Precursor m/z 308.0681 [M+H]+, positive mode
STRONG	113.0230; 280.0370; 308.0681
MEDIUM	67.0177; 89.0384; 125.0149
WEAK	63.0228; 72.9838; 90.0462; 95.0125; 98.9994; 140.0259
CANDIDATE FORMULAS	C13H16ClF2NOS (-0.3 ppm), C15H14ClNO4 (-1.0 ppm), C9H15ClN5O3P (+2.3 ppm), C9H14F4NO4P (+3.8 ppm); 30 CHNOPSFCl formulas within 5 ppm
FORMULA	C15H14ClNO4
PRECURSOR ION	C15H15ClNO4+
DIAGNOSTIC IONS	125.0149 = chlorobenzyl
SMILES	CCOc1coc(C(=O)NCc2ccccc2Cl)cc1=O
INSTRUMENT	Orbitrap ID-X, MSn scans merged into one pseudo-MS2
COLLISION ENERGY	stepped or merged NCE 20/40/45/60
